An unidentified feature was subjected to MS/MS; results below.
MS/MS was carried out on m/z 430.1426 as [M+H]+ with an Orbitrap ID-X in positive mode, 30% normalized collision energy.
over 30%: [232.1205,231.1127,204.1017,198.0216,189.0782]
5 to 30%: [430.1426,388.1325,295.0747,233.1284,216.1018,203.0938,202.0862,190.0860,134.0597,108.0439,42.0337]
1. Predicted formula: C21H23N3O5S
2. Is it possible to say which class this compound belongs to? Benzenoids / Benzene and substituted derivatives
3. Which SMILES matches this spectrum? COc1ccc2c(c1)C1(CCN(S(=O)(=O)c3ccc(NC(C)=O)cc3)C1)C(=O)N2C
4. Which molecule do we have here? N-[4-({5-METHOXY-1-METHYL-2-OXO-1,2-DIHYDROSPIRO[INDOLE-3,3'-PYRROLIDIN]-1'-YL}SULFONYL)PHENYL]ACETAMIDE
